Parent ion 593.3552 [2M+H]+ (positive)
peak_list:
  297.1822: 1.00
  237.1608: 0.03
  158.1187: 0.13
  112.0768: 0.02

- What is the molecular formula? C15H24N2O4
- Exercise: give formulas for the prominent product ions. 297.1822 C15H25N2O4+; 158.1187 C8H16NO2+
- In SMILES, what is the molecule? COC(=O)C1(C)CCCN(C(=O)C2CCCCC(=O)N2)C1
- MS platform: Bruker timsTOF Pro 2
- CE: 40 eV
- Collision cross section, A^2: 249.6
